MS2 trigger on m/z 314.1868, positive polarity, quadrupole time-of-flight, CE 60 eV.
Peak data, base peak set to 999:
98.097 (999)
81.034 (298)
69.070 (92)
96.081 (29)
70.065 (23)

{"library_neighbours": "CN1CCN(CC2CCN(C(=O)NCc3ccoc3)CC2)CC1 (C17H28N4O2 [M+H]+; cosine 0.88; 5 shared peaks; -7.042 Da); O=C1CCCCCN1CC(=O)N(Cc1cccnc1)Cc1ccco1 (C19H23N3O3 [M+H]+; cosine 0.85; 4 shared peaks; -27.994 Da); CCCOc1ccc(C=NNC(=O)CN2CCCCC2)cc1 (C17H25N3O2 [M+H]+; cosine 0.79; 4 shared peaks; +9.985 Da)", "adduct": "[M+H]+", "neutral_mass": "313.1790", "candidate_formulas": "C10H25ClFN7O (+0.7 ppm), C9H25FN7O2P (+1.2 ppm), C12H29Cl2N5 (-1.5 ppm), C18H23N3O2 (+1.6 ppm); 26 CHNOPSFCl formulas within 10 ppm", "formula": "C18H23N3O2", "fragments": "98.097 C6H12N+; 81.034 C5H5O+; 69.070 C5H9+", "groups": "amide, tertiary amine, pyridine, pyrrolidine, furan", "smiles": "N1(CC(=O)N(Cc2cccnc2)Cc2ccco2)CCC(C)C1"}
